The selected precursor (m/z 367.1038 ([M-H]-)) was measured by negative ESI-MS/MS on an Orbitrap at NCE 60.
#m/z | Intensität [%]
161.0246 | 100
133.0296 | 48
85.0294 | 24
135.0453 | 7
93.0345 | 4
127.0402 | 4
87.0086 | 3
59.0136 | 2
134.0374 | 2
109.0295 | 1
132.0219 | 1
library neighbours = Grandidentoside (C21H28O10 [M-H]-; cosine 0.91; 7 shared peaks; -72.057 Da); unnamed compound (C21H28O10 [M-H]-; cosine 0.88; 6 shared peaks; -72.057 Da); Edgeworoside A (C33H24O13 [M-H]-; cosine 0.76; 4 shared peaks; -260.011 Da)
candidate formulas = C21H21ClN2S (-0.9 ppm), C17H20O9 (+0.9 ppm), C24H14F2N2 (-3.9 ppm); 62 CHNOPSFCl formulas within 5 ppm
formula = C17H20O9
fragments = 161.0246 C9H5O3-, 135.0453 C8H7O2-, 133.0296 C8H5O2-, 127.0402 C6H7O3-, 93.0345 C6H5O-, 85.0294 C4H5O2-
class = Organooxygen compounds / Alcohols and polyols
np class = Shikimates and Phenylpropanoids; Phenylpropanoids (C6-C3)
smiles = COC(=O)C1(O)CC(O)C(O)C(OC(=O)C=Cc2ccc(O)c(O)c2)C1
reported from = Sinoadina racemosa, Chimarrhis turbinata and 16 more
